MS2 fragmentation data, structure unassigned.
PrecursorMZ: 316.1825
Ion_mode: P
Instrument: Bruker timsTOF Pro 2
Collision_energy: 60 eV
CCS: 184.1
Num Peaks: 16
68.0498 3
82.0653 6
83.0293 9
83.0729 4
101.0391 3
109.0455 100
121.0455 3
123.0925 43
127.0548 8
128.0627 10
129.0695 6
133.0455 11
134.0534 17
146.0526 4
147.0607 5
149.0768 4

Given [M+H]+, one obtains M = 316.1825 - 1.0073 = 315.1752 Da.
formula_candidates=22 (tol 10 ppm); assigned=C18H22FN3O; error=+1.7 ppm; rdbe=9
What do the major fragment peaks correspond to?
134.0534 C9H7F+, loss of C9H16N3O
133.0455 C9H6F+, loss of C9H17N3O
129.0695 C10H9+, loss of C8H14FN3O
127.0548 C10H7+, loss of C8H16FN3O
109.0455 C7H6F+, loss of C11H17N3O; fluorobenzyl
Portions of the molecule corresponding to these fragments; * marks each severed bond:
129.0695 *c1ccc(C(*)C2CC2)cc1
127.0548 *c1ccc(C(*)C2CC2)cc1
109.0455 *C(*)c1ccc(F)cc1
Top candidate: N-[cyclopropyl(4-fluorophenyl)methyl]-2-(3,5-dimethyl-1H-pyrazol-4-yl)propanamide, C18H22FN3O, SMILES n1[nH]c(C)c(C(C)C(=O)NC(c2ccc(F)cc2)C2CC2)c1C
